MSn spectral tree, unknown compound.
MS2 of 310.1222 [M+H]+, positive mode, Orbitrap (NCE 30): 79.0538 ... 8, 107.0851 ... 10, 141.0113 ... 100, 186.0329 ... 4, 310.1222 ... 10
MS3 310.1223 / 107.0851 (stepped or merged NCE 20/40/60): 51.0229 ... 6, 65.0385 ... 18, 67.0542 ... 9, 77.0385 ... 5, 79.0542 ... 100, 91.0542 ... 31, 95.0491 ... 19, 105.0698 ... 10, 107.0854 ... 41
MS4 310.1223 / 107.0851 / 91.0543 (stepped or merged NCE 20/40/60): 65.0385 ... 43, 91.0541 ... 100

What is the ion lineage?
C14H20N3O3S+, minus C6H9N3O3S gives C8H11+, minus CH4 gives C7H7+
Which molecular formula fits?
C14H19N3O3S
What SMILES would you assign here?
Cc1ncc(NC(=O)C(=O)NC2CC3CC(CO)CC32)s1
